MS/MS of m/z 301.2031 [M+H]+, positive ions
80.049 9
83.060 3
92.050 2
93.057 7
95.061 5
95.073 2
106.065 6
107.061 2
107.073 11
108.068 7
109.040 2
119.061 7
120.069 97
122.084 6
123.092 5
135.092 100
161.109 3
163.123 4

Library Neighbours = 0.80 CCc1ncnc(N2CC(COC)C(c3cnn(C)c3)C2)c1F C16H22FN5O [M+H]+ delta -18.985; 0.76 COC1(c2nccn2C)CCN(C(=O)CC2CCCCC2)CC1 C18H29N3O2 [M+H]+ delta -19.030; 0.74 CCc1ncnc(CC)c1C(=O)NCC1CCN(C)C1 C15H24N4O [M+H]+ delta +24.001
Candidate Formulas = C14H25FN4O2 (-1.1 ppm), C9H26ClFN8 (+1.7 ppm), C17H24N4O (+2.7 ppm), C11H26F2N4O3 (-4.9 ppm); 11 CHNOPSFCl formulas within 10 ppm
Formula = C17H24N4O
Precursor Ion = C17H25N4O+
Fragments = 135.092 C8H11N2+; 120.069 C7H8N2+; 107.073 C7H9N+
Rdbe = 8
Groups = pyridine; pyrazole
Smiles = CCc1cc(NCC2CCCOC2c2ccnn2C)ccn1
Name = 2-ethyl-N-{[(2R,3S)-2-(1-methyl-1H-pyrazol-5-yl)oxan-3-yl]methyl}pyridin-4-amine
Instrument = Bruker timsTOF Pro 2
Collision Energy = 60 eV
Ccs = 171.6
